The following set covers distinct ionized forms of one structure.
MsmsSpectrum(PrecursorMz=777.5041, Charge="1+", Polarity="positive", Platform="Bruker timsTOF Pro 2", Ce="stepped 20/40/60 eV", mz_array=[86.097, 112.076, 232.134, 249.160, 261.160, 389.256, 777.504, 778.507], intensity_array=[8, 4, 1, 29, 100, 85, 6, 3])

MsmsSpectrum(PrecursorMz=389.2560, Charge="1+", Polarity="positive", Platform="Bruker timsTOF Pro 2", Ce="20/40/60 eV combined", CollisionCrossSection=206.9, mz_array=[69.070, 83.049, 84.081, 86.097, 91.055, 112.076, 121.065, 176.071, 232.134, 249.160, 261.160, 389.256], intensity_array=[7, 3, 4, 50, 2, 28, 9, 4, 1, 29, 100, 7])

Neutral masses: 388.2484 from 777.5041 as [2M+H]+; 388.2487 from 389.2560 as [M+H]+.
Question: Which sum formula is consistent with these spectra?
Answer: C21H32N4O3
Question: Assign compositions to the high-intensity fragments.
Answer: from the [M+H]+ precursor, 261.160 C15H21N2O2+, 249.160 C14H21N2O2+, 121.065 C8H9O+, 112.076 C6H10NO+, 86.097 C5H12N+
Question: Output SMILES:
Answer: COc1cc(CNC(=O)N2CCC(C)C2)ccc1CNC(=O)N1CCC(C)C1
